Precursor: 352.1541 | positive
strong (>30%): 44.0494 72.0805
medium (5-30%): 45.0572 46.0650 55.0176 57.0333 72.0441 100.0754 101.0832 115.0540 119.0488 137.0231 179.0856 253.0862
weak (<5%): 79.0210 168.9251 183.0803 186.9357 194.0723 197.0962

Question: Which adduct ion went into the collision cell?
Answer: [M+H]+
Question: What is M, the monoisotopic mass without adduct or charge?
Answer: 351.1471
Question: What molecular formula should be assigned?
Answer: C21H21NO4
Question: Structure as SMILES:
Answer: Cc1ccccc1-c1cc(=O)oc2cc(OC(C)C(=O)N(C)C)ccc12
Question: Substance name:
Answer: IMT1
Question: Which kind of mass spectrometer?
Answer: Orbitrap ID-X
Question: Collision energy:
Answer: 60% (normalized)
